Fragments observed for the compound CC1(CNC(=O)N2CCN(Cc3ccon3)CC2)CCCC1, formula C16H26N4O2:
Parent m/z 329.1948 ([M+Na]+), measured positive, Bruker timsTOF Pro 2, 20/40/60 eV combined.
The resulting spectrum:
70.0656; 12 [C4H8N+]
84.0692; 5 [C4H8N2+]
99.0926; 52 [C5H11N2+]
238.1919; 100 [C13H24N3O+]
329.1953; 38 [C16H26N4NaO2+]
CCS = 177.8
